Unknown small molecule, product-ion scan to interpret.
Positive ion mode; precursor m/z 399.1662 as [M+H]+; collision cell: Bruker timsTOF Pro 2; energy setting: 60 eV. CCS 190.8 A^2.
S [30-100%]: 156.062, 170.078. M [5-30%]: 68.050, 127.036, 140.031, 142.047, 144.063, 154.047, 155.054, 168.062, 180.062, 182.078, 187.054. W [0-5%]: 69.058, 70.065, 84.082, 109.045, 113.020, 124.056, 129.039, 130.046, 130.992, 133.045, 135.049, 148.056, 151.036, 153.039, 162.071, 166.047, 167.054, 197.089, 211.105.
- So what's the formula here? C18H24F2N4O2S
- Identify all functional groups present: aniline nitrogen; sulfonamide; benzene ring; imidazole; aryl fluoride
- Best-matching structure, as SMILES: N1(c2ccc(F)c(F)c2)CCCN(S(=O)(=O)c2cn(CC(C)C)cn2)CC1
